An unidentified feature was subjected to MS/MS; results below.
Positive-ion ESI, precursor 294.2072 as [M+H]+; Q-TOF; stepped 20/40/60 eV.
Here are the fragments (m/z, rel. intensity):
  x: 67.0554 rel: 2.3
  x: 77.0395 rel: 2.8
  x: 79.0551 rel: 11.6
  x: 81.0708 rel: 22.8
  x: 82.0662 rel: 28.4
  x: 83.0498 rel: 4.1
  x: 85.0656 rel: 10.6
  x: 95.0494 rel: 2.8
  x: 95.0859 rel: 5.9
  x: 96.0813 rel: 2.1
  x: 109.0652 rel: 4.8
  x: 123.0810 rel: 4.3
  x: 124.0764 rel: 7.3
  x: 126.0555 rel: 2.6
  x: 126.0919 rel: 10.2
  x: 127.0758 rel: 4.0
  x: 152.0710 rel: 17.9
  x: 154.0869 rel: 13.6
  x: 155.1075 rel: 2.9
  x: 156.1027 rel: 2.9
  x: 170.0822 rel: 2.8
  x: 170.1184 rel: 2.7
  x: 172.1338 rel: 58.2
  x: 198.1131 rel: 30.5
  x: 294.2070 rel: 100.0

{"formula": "C17H27NO3", "smiles": "CCOC(=O)CC1CCN(C(=O)CC2=CCCCC2)CC1"}
